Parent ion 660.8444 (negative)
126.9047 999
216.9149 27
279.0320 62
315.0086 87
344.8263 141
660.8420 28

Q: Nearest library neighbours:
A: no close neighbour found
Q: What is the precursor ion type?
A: [M-H]-
Q: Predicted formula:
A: C22H14Cl2I2N2O2
Q: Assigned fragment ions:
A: 344.8263 C6H3I2O-; 315.0086 C16H9Cl2N2O-; 126.9047 I-
Q: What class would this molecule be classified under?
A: Benzenoids > Benzene and substituted derivatives > Diphenylacetonitriles
Q: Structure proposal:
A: Cc1cc(C(C#N)c2ccc(Cl)cc2)c(Cl)cc1NC(=O)c1cc(I)cc(I)c1O
Q: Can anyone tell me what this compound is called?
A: Closantel
Q: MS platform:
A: Orbitrap ID-X
Q: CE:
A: NCE 45
